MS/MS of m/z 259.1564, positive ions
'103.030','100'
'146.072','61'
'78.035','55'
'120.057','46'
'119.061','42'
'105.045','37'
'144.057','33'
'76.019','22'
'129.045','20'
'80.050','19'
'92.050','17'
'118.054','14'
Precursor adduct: [M+H]+
What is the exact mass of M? 258.1481
Which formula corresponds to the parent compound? C14H18N4O
2D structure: c1ccnc(N2CCOC3CCN(C)CC32)c1C#N
Which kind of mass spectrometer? Bruker timsTOF Pro 2
CE: 60 eV
Collision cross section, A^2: 156.2
